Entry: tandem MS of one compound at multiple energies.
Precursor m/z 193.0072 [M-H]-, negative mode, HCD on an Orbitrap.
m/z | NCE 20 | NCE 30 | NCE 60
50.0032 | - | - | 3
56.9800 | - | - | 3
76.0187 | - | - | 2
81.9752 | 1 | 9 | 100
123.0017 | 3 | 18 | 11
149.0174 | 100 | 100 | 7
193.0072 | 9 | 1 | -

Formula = C8H6N2O2S
Smiles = Cc1nsc2ncc(C(=O)O)cc12
